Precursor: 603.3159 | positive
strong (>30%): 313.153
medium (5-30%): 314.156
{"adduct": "[2M+Na]+", "neutral_mass": "290.1630", "formula": "C16H22N2O3", "instrument": "Bruker timsTOF Pro 2", "collision_energy": "40 eV", "ccs": "242.1"}
